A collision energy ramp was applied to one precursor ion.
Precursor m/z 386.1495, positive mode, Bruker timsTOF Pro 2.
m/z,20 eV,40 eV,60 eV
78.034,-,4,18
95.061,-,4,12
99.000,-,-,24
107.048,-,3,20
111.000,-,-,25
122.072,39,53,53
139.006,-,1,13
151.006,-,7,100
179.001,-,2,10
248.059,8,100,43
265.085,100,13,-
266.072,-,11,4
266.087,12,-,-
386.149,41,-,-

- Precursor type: [M+H]+
- Give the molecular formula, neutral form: C18H20ClN7O
- Connectivity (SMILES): n1c(C(=O)NC2(c3nnc[nH]3)CCC2)nn(-c2ccccc2Cl)c1CCC
